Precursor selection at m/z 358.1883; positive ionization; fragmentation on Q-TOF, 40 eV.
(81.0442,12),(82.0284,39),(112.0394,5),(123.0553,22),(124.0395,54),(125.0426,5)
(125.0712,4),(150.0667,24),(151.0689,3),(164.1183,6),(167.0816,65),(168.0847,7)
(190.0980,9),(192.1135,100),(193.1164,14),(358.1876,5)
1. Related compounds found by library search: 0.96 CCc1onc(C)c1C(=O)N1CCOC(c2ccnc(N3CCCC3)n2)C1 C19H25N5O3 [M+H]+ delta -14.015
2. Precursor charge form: [M+H]+
3. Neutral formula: C18H23N5O3
4. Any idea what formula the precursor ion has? C18H24N5O3+
5. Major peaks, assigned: 192.1135 C10H14N3O+, 190.0980 C10H12N3O+, 167.0816 C8H11N2O2+, 150.0667 C7H8N3O+, 124.0395 C6H6NO2+, 123.0553 C6H7N2O+, 82.0284 C4H4NO+, 81.0442 C4H5N2+
6. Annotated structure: Cc1noc(C)c1C(=O)N1CCOC(c2ccnc(N3CCCC3)n2)C1
